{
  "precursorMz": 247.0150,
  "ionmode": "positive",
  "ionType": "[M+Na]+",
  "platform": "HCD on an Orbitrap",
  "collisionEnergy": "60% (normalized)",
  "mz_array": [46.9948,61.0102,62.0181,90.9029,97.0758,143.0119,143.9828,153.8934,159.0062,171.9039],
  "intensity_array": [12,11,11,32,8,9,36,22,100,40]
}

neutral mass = 224.0256
precursor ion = C9H8N2NaO3S+
formula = C9H8N2O3S
rdbe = 7
groups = carboxylic acid; thiazole; pyrimidine
smiles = Cc1sc2ncc(C(=O)O)c(=O)n2c1C
